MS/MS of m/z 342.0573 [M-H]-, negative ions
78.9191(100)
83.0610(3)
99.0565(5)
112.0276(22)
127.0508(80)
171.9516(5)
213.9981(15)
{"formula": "C12H18BrN5O2", "fragments": "213.9981 C7H9BrN3-, 127.0508 C5H7N2O2-, 78.9191 Br-", "diagnostic_ions": "78.9191 = bromide", "smiles": "CNC(=O)C(C)NC(=O)c1nc(NC(C)C)ncc1Br", "instrument": "Bruker timsTOF Pro 2", "collision_energy": "40 eV", "ccs": "176.1"}
